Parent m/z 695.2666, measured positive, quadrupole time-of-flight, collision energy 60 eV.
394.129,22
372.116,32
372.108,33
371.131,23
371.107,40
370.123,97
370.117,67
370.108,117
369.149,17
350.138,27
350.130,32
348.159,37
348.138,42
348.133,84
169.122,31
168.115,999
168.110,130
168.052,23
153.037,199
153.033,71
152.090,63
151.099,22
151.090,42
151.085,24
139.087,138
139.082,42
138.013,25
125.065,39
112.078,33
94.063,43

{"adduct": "[2M+H]+", "formula": "C17H21N3O3S", "fragments": "139.087 C7H11N2O+; 112.078 C6H10NO+; 94.063 C6H8N+", "groups": "amide, methoxy, thioether, benzene ring, piperidine", "name": "2-[(3-methoxyphenyl)sulfanyl]-1-[3-(3-methyl-1,2,4-oxadiazol-5-yl)piperidin-1-yl]ethan-1-one", "smiles": "COc1cccc(SCC(=O)N2CCCC(c3nc(C)no3)C2)c1"}
